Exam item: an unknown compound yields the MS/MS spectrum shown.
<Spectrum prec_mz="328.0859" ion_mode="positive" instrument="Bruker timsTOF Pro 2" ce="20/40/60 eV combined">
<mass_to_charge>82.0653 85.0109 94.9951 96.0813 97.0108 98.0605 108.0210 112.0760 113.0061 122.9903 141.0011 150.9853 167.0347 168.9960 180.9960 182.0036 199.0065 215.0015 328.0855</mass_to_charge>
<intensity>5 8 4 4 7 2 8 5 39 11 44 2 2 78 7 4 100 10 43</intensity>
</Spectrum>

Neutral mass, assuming [M+H]+: 328.0859 - 1.0073 = 327.0786 Da.
The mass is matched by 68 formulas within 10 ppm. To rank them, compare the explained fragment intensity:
C14H17NO6S +3.0 ppm, 100%
C12H19F2NO3S2 +3.6 ppm, 71%
C12H14FN5O3S -4.6 ppm, 67%
C16H14N3O3P +4.1 ppm, 65%
Of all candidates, C14H17NO6S explains the product ions best (+3.0 ppm, RDBE 7).
Interpreting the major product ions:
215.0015 C8H7O5S+, loss of C6H11NO
199.0065 C8H7O4S+, loss of C6H11NO2
180.9960 C8H5O3S+, loss of C6H13NO3
168.9960 C7H5O3S+, loss of C7H13NO3
141.0011 C6H5O2S+, loss of C8H13NO4
122.9903 C6H3OS+, loss of C8H15NO5
108.0210 C6H4O2+, loss of C8H14NO4S
Cleavage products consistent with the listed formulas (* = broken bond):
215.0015 *S(=O)(=O)c1ccc(C(=O)O)cc1OC
199.0065 *C(=O)c1ccc(S(*)(=O)=O)c(OC)c1
168.9960 *c1ccc(S(*)(=O)=O)c(OC)c1
Output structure COc1cc(C(=O)O)ccc1S(=O)(=O)N(C1CC1)C1COC1, formula C14H17NO6S.
